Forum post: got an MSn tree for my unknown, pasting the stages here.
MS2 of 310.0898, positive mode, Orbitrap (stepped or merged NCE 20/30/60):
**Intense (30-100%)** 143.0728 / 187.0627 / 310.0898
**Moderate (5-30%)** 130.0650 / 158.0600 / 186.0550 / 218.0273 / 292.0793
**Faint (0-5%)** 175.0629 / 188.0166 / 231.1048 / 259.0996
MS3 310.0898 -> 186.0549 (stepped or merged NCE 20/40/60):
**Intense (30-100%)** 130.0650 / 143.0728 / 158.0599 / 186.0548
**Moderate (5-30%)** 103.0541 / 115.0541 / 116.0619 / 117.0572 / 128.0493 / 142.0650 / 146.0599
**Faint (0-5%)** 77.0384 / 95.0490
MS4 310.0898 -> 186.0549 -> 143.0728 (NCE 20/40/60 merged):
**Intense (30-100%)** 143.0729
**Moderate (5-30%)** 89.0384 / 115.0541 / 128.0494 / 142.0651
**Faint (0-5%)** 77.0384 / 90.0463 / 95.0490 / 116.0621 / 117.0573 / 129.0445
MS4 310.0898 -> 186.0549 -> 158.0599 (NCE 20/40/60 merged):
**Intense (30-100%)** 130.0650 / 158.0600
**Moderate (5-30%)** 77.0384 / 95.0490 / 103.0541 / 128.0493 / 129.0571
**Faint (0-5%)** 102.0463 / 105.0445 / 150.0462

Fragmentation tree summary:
C18H16NO2S+ -(C7H8S)-> C11H8NO2+ -(CO)-> C10H8NO+
Q: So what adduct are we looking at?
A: [M+H]+
Q: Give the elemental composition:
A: C18H15NO2S
Q: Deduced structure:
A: Cc1ccc(SCc2nc3ccccc3cc2C(=O)O)cc1
